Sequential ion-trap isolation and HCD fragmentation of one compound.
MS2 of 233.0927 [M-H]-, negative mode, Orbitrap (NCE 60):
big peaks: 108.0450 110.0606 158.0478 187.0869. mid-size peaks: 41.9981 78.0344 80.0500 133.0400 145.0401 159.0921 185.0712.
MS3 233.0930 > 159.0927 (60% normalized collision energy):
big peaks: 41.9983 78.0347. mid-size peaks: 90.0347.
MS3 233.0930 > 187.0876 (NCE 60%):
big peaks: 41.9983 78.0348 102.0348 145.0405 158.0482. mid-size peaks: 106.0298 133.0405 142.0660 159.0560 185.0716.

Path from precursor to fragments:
C12H13N2O3- -(C2H2O3)-> C10H11N2-
C12H13N2O3- -(CH2O2)-> C11H11N2O-
Identify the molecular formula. C12H14N2O3
SMILES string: O=C(O)C1CCCCN1C(=O)c1cccnc1
